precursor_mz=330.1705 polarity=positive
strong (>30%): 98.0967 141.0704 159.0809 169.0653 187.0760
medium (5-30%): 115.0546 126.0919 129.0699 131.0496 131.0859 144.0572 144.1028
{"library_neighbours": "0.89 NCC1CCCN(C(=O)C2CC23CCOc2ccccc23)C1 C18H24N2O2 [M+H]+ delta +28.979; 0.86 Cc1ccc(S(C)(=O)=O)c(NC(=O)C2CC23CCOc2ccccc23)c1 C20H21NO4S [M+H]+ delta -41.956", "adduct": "[M+H]+", "formula": "C19H23NO4", "smiles": "c1cccc2c1OCCC21CC1C(=O)N1CC(C)C(C)(C(=O)O)C1", "instrument": "Bruker timsTOF Pro 2", "collision_energy": "40 eV", "ccs": "176.6"}
